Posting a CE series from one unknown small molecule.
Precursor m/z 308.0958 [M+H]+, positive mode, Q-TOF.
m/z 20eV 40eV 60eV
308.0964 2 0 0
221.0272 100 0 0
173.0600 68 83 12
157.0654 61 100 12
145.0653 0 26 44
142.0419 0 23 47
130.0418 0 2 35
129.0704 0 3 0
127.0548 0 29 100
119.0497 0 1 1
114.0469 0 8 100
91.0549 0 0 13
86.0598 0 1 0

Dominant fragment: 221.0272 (C11H9O3S+) at low energy, 114.0469 (C9H6+) at high energy.
Fragments: 221.0272 C11H9O3S+, 157.0654 C11H9O+, 145.0653 C10H9O+, 142.0419 C10H6O+, 127.0548 C10H7+, 114.0469 C9H6+
Formula: C15H17NO4S
Smiles: COc1ccc(S(=O)(=O)N2CCOCC2)c2ccccc12
